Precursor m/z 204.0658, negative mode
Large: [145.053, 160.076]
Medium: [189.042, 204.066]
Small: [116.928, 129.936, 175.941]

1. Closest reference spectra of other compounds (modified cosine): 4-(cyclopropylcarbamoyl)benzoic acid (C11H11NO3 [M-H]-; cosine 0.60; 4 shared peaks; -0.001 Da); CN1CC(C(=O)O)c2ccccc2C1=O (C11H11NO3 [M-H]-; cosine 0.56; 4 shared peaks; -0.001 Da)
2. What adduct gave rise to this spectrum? [M-H]-
3. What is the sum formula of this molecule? C11H11NO3
4. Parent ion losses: CH3 (a methyl radical) to 189.042, CO2 (carbon dioxide) to 160.076
5. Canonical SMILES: c12ccc(OC)cc1c(C(=O)O)c(C)[nH]2
6. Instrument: Orbitrap ID-X
7. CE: NCE 20%
